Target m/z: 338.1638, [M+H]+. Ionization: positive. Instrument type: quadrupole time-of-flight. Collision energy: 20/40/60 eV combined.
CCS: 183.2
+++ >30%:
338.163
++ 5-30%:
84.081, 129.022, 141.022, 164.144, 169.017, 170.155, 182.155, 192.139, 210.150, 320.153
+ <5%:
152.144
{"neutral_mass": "337.1557", "precursor_ion": "C17H25ClN3O2+", "fragments": "169.017 C7H6ClN2O+; 141.022 C6H6ClN2+; 84.081 C5H10N+", "formula": "C17H24ClN3O2", "rdbe": "7", "groups": "amide, alcohol, tertiary amine, pyridine, pyrrolidine, aryl chloride", "smiles": "C1CC(C2CCCCC2O)N(CC(=O)Nc2ccc(Cl)cn2)C1", "name": "N-(5-chloropyridin-2-yl)-2-[2-(2-hydroxycyclohexyl)pyrrolidin-1-yl]acetamide"}
